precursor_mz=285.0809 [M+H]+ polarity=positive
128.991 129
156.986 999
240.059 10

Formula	C13H14ClFN2O2
Smiles	NC(=O)C1CCN(C(=O)c2ccc(Cl)cc2F)CC1
Instrument	Bruker timsTOF Pro 2
Collision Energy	40 eV
Ccs	236.0
